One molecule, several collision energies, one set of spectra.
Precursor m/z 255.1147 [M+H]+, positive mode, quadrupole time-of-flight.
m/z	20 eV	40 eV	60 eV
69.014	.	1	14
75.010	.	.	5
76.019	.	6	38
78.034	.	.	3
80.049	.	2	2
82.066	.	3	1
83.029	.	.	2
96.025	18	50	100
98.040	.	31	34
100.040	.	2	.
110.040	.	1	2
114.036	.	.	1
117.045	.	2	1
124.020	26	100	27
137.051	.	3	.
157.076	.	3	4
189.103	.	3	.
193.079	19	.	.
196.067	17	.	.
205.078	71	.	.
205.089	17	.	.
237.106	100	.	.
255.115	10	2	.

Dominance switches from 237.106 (C12H14FN2O2+) to 96.025 (C5H3FN+) across the collision energy range.
fragments: 237.106 C12H14FN2O2+, 205.078 C11H10FN2O+, 196.067 C9H9FN2O2+, 193.079 C10H10FN2O+, 124.020 C6H3FNO+, 98.040 C5H5FN+, 96.025 C5H3FN+, 76.019 C5H2N+
formula: C12H15FN2O3
smiles: c1cc(C(=O)N2CC(OC)CC2CO)c(F)cn1
